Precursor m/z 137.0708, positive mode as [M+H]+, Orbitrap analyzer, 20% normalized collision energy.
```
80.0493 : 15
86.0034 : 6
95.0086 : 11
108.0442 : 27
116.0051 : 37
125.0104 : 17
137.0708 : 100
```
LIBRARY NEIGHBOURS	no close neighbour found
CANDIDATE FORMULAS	C7H8N2O (-1.0 ppm)
FORMULA	C7H8N2O
